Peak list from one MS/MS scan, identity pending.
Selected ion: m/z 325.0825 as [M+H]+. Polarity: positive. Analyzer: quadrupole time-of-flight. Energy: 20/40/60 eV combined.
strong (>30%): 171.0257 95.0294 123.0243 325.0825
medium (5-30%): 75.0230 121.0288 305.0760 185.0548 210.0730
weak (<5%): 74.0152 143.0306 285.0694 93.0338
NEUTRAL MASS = 324.0744
FORMULA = C15H14F2N2O2S
RDBE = 9
SMILES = Cc1csc(N(C(=O)c2ccccc2OC(F)F)C2CC2)n1
NAME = N-cyclopropyl-2-(difluoromethoxy)-N-(4-methyl-1,3-thiazol-2-yl)benzamide
